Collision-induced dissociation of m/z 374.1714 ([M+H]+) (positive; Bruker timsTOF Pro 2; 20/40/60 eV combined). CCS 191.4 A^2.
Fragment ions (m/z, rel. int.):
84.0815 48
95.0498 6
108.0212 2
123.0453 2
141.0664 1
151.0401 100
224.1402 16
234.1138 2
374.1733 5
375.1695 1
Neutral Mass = 373.1638
Precursor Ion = C19H24N3O5+
Formula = C19H23N3O5
Groups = amide, phenol, methoxy, benzene ring, piperidine
Smiles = COc1ccc(C(=O)N2CCCCC2c2nnc(C3CCCO3)o2)c(O)c1
